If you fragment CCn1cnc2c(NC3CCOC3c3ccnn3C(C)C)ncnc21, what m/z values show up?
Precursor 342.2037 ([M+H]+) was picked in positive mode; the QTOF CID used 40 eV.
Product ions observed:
<pre>
95.025/198
119.061/402
136.063/174
137.072/250
144.057/168
164.094/657
232.120/177
265.120/197
267.124/176
270.147/316
280.132/193
282.147/999
</pre>
Ion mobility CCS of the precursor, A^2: 180.4
